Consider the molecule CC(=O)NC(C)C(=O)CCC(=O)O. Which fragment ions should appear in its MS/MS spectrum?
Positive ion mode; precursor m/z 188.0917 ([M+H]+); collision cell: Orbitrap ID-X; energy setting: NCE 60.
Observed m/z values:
41.0385:9[C3H5+] 43.0178:76[C2H3O+] 44.0494:11[C2H6N+] 55.0177:80[C3H3O+] 55.0541:35[C4H7+] 58.0649:12[C3H8N+] 65.0384:15[C5H5+] 67.0414:23[C4H5N+] 67.0540:36[C5H7+] 68.0492:9[C4H6N+] 74.0598:16[C3H8NO+] 82.0649:100[C5H8N+] 83.0489:58[C5H7O+] 86.0598:36[C4H8NO+] 87.0438:18[C4H7O2+] 100.0755:43[C5H10NO+] 110.0599:18[C6H8NO+] 111.0439:9[C6H7O2+] 128.0704:18[C6H10NO2+]
